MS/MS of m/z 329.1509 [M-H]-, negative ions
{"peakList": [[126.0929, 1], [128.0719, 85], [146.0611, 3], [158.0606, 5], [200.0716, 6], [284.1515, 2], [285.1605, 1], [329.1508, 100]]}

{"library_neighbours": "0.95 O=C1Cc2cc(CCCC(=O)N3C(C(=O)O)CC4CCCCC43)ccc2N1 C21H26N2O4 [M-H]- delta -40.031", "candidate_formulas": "C18H22N2O4 (+0.7 ppm), C17H25F2O2P (+6.5 ppm), C14H18N8O2 (+8.8 ppm); 48 CHNOPSFCl formulas within 10 ppm", "formula": "C18H22N2O4", "name": "1-[3-(2-oxo-1,2,3,4-tetrahydroquinolin-3-yl)propanoyl]piperidine-2-carboxylic acid", "smiles": "O=C1Nc2ccccc2CC1CCC(=O)N1CCCCC1C(=O)O", "instrument": "Bruker timsTOF Pro 2", "collision_energy": "20 eV", "ccs": "178.6"}
